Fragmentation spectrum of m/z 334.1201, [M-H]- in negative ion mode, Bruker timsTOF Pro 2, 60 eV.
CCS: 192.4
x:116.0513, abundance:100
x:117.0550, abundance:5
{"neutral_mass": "335.1270", "formula": "C19H17N3O3", "fragments": "116.0513 C8H6N-", "smiles": "O=C(NCc1ccc(N2CCOC2=O)cc1)c1cc2ccccc2[nH]1", "name": "N-{[4-(2-oxo-1,3-oxazolidin-3-yl)phenyl]methyl}-1H-indole-2-carboxamide"}
